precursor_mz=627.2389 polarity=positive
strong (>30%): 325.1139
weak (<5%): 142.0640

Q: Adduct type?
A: [2M+Na]+
Q: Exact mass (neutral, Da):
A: 302.1242
Q: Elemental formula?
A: C14H17F3N2O2
Q: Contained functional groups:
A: alcohol; urea; benzene ring; pyrrolidine; aryl fluoride
Q: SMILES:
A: CC(NC(=O)N1CC(F)CC1CO)c1ccc(F)cc1F
Q: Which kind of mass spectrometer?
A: Bruker timsTOF Pro 2
Q: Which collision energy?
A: stepped 20/40/60 eV
Q: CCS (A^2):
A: 229.6
